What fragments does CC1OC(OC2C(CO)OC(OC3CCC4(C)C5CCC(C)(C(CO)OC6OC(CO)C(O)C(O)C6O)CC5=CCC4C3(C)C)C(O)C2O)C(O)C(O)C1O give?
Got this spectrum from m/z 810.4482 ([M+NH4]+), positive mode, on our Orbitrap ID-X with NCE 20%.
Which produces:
85.0278 18
129.0540 27
147.0647 20
269.2267 20
287.2375 39
305.2483 100
309.1186 20
323.2587 49
